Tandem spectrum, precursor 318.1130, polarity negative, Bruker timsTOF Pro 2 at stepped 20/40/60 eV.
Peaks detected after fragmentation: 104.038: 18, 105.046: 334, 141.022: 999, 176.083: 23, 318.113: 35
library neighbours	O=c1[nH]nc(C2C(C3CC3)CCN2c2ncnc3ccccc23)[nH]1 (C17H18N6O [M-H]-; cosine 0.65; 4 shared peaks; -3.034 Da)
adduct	[M-H]-
candidate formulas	C15H18ClN5O (+0.9 ppm), C14H18N5O2P (+1.5 ppm), C10H23FNO7P (+2.1 ppm), C12H19ClFN5O2 (-2.7 ppm), C10H18FN7O2S (-7.5 ppm); 52 CHNOPSFCl formulas within 10 ppm
formula	C15H18ClN5O
smiles	CCNc1cc(CNC(=O)Nc2ccnc(C)c2Cl)ccn1
